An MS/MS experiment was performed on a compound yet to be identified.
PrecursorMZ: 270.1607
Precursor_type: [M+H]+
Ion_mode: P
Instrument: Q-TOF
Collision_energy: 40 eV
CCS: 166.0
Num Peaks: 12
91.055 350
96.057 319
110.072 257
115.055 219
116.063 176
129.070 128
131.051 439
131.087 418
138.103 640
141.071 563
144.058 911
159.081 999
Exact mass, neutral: 269.1528. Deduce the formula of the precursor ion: C16H20N3O+. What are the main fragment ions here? 159.081 C11H11O+; 144.058 C8H6N3+; 138.103 C7H12N3+. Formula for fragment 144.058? C8H6N3+. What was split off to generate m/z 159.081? C5H9N3. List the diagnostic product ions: 91.055 = benzyl/tropylium. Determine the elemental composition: C16H19N3O. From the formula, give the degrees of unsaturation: 9. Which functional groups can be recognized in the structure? aniline nitrogen, benzene ring, pyrazole. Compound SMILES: CCn1cc(NC(C)C2=Cc3ccccc3OC2)cn1.
